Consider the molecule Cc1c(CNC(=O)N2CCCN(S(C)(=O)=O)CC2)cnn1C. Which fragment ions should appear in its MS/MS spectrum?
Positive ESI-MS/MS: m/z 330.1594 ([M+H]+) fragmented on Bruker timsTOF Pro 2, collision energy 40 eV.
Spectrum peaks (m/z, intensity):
MZ & Height \\
97.077 & 58 \\
101.108 & 2 \\
109.077 & 100 \\
126.080 & 11 \\
152.082 & 21 \\
177.033 & 6 \\
179.086 & 3 \\
205.065 & 14 \\
